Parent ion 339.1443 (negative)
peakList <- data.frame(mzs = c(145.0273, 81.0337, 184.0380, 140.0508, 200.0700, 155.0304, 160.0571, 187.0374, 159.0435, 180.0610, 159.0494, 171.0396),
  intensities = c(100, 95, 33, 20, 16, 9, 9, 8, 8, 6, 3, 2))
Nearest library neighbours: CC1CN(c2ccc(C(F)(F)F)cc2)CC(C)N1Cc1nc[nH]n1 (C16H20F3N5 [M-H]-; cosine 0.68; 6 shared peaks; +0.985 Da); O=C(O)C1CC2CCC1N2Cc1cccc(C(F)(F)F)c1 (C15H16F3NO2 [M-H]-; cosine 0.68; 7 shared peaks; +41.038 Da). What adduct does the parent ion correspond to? [M-H]-. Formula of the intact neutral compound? C16H19F3N4O. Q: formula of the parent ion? C16H18F3N4O-. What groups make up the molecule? tertiary amine; benzene ring; morpholine; trifluoromethyl. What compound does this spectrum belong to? 2,2-dimethyl-4-[(1H-1,2,3-triazol-4-yl)methyl]-6-[3-(trifluoromethyl)phenyl]morpholine. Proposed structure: CC1(C)CN(Cc2c[nH]nn2)CC(c2cccc(C(F)(F)F)c2)O1. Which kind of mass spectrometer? Bruker timsTOF Pro 2. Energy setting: 60 eV. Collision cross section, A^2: 186.7.
